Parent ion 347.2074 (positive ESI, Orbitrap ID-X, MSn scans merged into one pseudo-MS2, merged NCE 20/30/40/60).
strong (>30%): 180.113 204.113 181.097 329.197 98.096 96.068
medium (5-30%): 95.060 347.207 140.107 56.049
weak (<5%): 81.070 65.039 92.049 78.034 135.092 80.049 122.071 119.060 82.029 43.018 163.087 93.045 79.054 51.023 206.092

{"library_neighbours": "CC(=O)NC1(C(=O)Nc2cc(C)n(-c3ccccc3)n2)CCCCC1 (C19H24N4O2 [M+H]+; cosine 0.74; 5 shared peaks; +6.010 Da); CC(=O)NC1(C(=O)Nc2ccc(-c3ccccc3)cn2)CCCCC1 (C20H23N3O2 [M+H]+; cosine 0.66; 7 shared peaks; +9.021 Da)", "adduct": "[M+H]+", "formula": "C18H26N4O3", "fragments": "204.113 C11H14N3O+; 181.097 C9H13N2O2+; 180.113 C9H14N3O+", "groups": "amide; pyridine; morpholine", "smiles": "CC(=O)NC1(C(=O)Nc2ccc(N3CCOCC3)cn2)CCCCC1"}
